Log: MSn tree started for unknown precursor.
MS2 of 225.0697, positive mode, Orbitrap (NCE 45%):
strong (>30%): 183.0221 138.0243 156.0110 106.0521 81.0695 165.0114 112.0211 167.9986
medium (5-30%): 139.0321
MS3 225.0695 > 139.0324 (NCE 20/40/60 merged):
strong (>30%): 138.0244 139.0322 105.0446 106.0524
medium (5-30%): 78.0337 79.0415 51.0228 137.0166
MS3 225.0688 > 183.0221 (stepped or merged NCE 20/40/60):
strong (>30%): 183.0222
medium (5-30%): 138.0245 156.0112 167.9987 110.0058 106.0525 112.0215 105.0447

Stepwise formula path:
C10H13N2O2S+ -(C4H6O2)-> C6H7N2S+
C10H13N2O2S+ -(C3H6)-> C7H7N2O2S+
Adduct: [M+H]+
Formula: C10H12N2O2S
Smiles: C(C)(C)c1nn(C)c2sc(C(=O)O)cc12
Name: 1-methyl-3-(propan-2-yl)-1H-thieno[2,3-c]pyrazole-5-carboxylic acid
